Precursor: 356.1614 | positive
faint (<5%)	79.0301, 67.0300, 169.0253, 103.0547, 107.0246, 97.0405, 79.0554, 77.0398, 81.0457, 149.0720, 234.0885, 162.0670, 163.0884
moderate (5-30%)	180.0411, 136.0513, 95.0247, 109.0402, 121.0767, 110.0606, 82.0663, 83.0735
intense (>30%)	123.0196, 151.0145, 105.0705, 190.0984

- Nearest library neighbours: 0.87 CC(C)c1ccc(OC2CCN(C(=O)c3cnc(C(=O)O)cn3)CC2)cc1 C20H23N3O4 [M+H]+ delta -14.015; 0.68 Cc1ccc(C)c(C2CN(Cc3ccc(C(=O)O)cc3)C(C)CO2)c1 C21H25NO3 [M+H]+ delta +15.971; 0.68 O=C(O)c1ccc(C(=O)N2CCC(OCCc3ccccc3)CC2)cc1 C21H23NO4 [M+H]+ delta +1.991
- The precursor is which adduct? [M+H]+
- Uncharged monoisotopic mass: 355.1532
- Candidate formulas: C19H21N3O4 (+2.6 ppm), C9H19F6N7O (-4.0 ppm), C12H26FN5O2S2 (+8.2 ppm); 57 CHNOPSFCl formulas within 10 ppm
- Deduce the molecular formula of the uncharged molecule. C19H21N3O4
- MS2 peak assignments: 190.0984 C10H12N3O+, 180.0411 C7H6N3O3+, 151.0145 C6H3N2O3+, 136.0513 C6H6N3O+, 123.0196 C5H3N2O2+, 109.0402 C5H5N2O+, 105.0705 C8H9+, 95.0247 C4H3N2O+
- Resolved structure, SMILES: O=C(O)c1cnc(C(=O)N2CCC(OCCc3ccccc3)CC2)cn1
- Instrument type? Bruker timsTOF Pro 2
- Collision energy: 40 eV
- Collision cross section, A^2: 181.7
